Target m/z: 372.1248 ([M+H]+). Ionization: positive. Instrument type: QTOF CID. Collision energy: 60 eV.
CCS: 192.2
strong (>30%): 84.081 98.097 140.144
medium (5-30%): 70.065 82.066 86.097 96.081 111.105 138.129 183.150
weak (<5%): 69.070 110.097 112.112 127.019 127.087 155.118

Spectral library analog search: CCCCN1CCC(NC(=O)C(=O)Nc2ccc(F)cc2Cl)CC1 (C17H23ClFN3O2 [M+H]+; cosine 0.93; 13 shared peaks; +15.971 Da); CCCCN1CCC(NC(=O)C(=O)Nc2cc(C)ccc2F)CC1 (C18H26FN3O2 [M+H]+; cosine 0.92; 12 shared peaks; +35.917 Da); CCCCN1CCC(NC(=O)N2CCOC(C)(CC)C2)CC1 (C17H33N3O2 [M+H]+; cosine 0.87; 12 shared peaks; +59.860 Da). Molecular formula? C17H23Cl2N3O2. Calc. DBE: 7. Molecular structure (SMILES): CCCCN1CCC(NC(=O)C(=O)Nc2ccc(Cl)cc2Cl)CC1.
